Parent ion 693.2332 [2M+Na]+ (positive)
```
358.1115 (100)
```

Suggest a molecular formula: C15H18FN5OS. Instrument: Bruker timsTOF Pro 2. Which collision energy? 40 eV. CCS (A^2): 244.6.
